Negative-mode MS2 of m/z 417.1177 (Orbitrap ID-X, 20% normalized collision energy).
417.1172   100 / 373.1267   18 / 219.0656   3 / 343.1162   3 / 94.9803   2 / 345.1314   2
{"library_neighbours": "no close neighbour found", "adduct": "[M-H]-", "candidate_formulas": "C15H23FN6O3S2 (-1.8 ppm), C21H22O9 (-3.4 ppm), C20H29Cl2O3P (+4.4 ppm); 104 CHNOPSFCl formulas within 5 ppm", "formula": "C21H22O9", "class": "Aryltetralin lignans", "smiles": "c1c(C2c3cc4c(c(O)c3CC(CO)C2C(=O)O)OCO4)cc(OC)c(O)c1OC"}
